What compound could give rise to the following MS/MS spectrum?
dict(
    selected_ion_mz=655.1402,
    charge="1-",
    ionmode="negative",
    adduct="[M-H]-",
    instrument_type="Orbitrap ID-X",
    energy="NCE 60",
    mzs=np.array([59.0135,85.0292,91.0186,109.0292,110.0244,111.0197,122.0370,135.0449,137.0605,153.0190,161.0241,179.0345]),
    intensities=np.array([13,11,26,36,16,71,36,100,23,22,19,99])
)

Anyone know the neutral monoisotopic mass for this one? 656.1490. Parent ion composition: C30H27N2O15-. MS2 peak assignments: 179.0345 C9H7O4-; 135.0449 C8H7O2-; 111.0197 C4H3N2O2-. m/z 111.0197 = C4H3N2O2-. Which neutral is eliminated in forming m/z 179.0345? C21H20N2O11. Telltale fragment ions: 59.0135 = acetate or sugar cross-ring ion. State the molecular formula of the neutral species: C30H28N2O15. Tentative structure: C=C(Oc1cc(C(=O)OCC2OC(n3ccc(=O)[nH]c3=O)C(OC(C)=O)C2OC(=O)c2c(C)cc(O)cc2OC)ccc1O)C(=O)O.
